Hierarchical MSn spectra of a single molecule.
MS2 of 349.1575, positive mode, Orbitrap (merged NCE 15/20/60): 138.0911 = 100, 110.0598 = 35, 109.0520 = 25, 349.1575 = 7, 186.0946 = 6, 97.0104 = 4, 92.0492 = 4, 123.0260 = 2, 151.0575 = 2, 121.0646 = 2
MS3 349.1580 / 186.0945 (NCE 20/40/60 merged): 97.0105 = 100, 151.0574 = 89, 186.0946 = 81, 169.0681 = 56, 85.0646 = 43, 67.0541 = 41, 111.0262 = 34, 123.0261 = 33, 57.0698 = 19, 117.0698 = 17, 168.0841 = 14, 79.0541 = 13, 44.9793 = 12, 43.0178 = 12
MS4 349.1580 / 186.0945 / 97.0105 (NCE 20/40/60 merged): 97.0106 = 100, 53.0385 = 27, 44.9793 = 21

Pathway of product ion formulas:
C18H25N2O3S+, minus C9H9NO2 gives C9H16NOS+, minus C4H11NO gives C5H5S+
Question: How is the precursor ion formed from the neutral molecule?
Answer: [M+H]+
Question: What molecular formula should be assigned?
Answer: C18H24N2O3S
Question: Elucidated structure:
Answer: CCOc1ccccc1NC(=O)NCCC(CCO)c1cccs1
